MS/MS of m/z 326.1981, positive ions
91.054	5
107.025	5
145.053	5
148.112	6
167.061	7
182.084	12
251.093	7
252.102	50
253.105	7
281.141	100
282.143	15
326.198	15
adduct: [M+H]+
neutral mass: 325.1903
formula: C18H23N5O
fragments: 281.141 C16H17N4O+, 252.102 C14H12N4O+, 251.093 C14H11N4O+
diagnostic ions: 91.054 = benzyl/tropylium
groups: tertiary amine; benzene ring; pyrimidine
smiles: CCN(Cc1ccc(CN(C)C)cc1)c1ncnc2onc(C)c12
name: N-({4-[(dimethylamino)methyl]phenyl}methyl)-N-ethyl-3-methyl-[1,2]oxazolo[5,4-d]pyrimidin-4-amine
instrument: Bruker timsTOF Pro 2
collision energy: 20/40/60 eV combined
ccs: 170.3
